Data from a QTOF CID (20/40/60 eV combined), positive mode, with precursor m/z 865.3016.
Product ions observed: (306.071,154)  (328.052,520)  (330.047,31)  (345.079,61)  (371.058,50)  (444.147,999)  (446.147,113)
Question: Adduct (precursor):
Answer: [2M+Na]+
Question: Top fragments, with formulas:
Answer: 345.079 C17H14N4NaOS+; 328.052 C17H11N3NaOS+
Question: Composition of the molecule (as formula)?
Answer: C22H23N5O2S
Question: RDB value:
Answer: 14
Question: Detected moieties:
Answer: amide; imide; urea; thioether; benzene ring
Question: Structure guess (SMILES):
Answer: CC(C)(C)NC(=O)NC(=O)CSc1nnc(-c2ccccc2)c(-c2ccccc2)n1
